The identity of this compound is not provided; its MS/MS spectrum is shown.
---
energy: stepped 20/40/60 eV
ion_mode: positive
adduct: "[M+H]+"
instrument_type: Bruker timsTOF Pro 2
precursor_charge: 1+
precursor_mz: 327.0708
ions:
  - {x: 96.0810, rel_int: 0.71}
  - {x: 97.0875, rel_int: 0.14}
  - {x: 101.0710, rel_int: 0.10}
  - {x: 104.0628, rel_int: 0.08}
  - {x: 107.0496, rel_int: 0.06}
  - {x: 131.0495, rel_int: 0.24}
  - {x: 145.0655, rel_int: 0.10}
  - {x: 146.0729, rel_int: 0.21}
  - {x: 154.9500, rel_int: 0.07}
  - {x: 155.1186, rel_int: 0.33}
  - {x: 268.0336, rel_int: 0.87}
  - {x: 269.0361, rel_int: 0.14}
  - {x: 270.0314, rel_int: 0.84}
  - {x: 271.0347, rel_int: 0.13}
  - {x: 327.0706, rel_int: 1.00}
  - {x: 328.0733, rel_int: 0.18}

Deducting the [M+H]+ adduct from the precursor gives 327.0708 - 1.0073 = 326.0635 Da.
Allowing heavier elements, C14H19BrN2O2 fits at +1.6 ppm (RDBE 6).
Fragment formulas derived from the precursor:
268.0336 C12H15BrNO+, loss of C2H5NO
155.1186 C8H15N2O+, loss of C6H5BrO
154.9500 C6H4Br+, loss of C8H16N2O2
146.0729 C10H10O+, loss of C4H10BrN2O
145.0655 C10H9O+, loss of C4H11BrN2O
131.0495 C9H7O+, loss of C5H13BrN2O
104.0628 C8H8+, loss of C6H12BrN2O2
101.0710 C4H9N2O+, loss of C10H11BrO
96.0810 C6H10N+, loss of C8H10BrNO2
The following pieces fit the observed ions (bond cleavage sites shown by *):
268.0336 *CN1CCC(Oc2cccc(Br)c2)CC1
155.1186 *C1CCN(CC(=O)NC)CC1
154.9500 *c1cccc(Br)c1
96.0810 *CN1CCC(*)CC1
The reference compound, CNC(=O)CN1CCC(Oc2cccc(Br)c2)CC1, has the formula C14H19BrN2O2.
